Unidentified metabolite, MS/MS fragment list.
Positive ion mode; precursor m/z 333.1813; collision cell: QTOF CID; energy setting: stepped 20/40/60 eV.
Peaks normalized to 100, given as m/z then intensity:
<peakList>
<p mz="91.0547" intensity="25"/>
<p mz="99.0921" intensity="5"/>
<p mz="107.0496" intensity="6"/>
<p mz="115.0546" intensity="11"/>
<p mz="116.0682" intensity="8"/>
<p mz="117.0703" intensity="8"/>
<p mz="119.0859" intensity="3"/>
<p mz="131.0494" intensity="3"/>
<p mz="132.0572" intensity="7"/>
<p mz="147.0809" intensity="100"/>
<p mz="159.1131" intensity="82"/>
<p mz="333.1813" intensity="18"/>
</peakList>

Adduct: [M+H]+
Neutral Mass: 332.1736
Precursor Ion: C18H25N2O4+
Fragments: 159.1131 C7H15N2O2+; 147.0809 C10H11O+; 91.0547 C7H7+
Diagnostic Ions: 107.0496 = hydroxybenzyl; 91.0547 = benzyl/tropylium
Formula: C18H24N2O4
Rdbe: 8
Groups: amide; methoxy; benzene ring; piperazine
Smiles: COCC(=O)N1CCN(C(=O)C2CCc3ccc(OC)cc32)CC1
